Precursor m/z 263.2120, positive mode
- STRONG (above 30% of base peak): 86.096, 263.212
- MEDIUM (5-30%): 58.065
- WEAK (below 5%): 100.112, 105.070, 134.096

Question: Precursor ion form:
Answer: [M]+
Question: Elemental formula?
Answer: C16H27N2O+
Question: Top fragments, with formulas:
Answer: 134.096 C9H12N+, 86.096 C5H12N+
Question: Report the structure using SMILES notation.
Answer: c1(C)cccc(C)c1NC(=O)C[N+](CC)(CC)CC
Question: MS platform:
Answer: Orbitrap ID-X, MSn scans merged into one pseudo-MS2
Question: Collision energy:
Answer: merged NCE 20/40/45/60
